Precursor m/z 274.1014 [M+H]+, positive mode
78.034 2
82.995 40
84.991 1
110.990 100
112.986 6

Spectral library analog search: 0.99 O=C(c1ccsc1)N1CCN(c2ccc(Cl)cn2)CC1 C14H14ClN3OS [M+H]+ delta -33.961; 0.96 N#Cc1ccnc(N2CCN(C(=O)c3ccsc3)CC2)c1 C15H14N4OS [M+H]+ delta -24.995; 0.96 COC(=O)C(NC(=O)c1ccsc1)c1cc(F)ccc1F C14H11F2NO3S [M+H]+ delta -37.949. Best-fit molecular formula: C14H15N3OS. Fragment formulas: 110.990 C5H3OS+; 82.995 C4H3S+. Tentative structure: O=C(c1ccsc1)N1CCN(c2ccccn2)CC1. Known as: 1-(pyridin-2-yl)-4-(thiophene-3-carbonyl)piperazine. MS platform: Bruker timsTOF Pro 2. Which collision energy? 60 eV. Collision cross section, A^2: 157.6.
